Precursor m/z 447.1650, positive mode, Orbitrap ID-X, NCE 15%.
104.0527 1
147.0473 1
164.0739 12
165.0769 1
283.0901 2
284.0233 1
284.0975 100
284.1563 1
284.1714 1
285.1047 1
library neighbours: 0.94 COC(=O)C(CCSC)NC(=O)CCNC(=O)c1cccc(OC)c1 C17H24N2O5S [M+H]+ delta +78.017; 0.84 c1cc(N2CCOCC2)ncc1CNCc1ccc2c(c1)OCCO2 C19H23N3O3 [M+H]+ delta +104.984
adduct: [M]+
formula: C22H29N3O3S2
fragments: 284.0975 C16H16N2OS+; 164.0739 C6H14NO2S+
rdbe: 10
